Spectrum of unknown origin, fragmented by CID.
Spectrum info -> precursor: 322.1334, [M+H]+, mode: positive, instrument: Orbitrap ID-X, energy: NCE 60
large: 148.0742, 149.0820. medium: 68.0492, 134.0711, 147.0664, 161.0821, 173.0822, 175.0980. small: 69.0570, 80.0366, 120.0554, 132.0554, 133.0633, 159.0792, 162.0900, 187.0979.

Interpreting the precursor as [M+H]+ gives M = 322.1334 - 1.0073, i.e. 321.1261 Da.
Accurate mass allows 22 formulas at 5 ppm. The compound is C14H19N5O2S (+0.6 ppm, 8 rings plus double bonds).
The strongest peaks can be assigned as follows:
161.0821 C8H9N4+, loss of C6H11NO2S
149.0820 C7H9N4+, loss of C7H11NO2S
148.0742 C7H8N4+, loss of C7H12NO2S
147.0664 C7H7N4+, loss of C7H13NO2S
68.0492 C4H6N+, loss of C10H14N4O2S
Observed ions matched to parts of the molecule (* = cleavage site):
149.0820 *N(*)c1nccn2nc(C)cc12
148.0742 *N(*)c1nccn2nc(C)cc12
147.0664 *N(*)c1nccn2nc(C)cc12
What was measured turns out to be Cc1cc2c(N3CCN(S(=O)(=O)C4CC4)CC3)nccn2n1, i.e. C14H19N5O2S.
